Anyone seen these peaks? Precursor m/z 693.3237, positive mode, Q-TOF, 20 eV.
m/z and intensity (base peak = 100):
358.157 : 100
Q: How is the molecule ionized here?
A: [2M+Na]+
Q: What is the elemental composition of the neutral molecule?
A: C17H25N3O2S
